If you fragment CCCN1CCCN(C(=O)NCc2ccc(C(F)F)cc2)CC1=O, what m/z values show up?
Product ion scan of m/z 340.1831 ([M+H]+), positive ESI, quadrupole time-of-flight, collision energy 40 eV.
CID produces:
high [over 30%]: 72.082 [C4H10N+],86.097 [C5H12N+],141.052 [C8H7F2+],155.118 [C8H15N2O+] | mid [5 to 30%]: 70.066 [C4H8N+],98.097 [C6H12N+],129.139 [C7H17N2+],157.134 [C8H17N2O+]
CCS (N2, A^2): 177.2
